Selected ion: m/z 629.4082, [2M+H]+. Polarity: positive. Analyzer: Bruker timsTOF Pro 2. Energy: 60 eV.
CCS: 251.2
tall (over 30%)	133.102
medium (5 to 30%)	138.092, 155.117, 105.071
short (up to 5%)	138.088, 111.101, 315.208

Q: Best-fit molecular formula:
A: C19H26N2O2
Q: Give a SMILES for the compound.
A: Cc1ccccc1C(C)(C)C(=O)NC1CCC(=O)NC12CCC2
